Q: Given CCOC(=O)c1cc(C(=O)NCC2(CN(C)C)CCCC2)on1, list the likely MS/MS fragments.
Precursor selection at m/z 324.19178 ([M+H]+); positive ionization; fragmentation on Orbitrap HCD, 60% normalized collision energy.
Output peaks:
strong (>30%): 67.05389 [C5H7+] 95.08514 [C7H11+]
medium (5-30%): 46.06495 [C2H8N+] 55.05400 [C4H7+] 58.06487 [C3H8N+] 68.01276 [C3H2NO+] 93.06952 [C7H9+] 157.02403 [C5H5N2O4+] 168.02887 [C7H6NO4+]
weak (<5%): 91.05386 [C7H7+] 96.04402 [C5H6NO+] 113.03421 [C4H5N2O2+]
